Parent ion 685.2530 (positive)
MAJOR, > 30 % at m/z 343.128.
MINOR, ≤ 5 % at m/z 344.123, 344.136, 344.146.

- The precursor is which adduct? [2M+H]+
- What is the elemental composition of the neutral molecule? C18H18N2O5
- Key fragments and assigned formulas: 343.128 C18H19N2O5+
- MS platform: Bruker timsTOF Pro 2
- Collision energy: 20 eV
- Collision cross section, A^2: 262.9
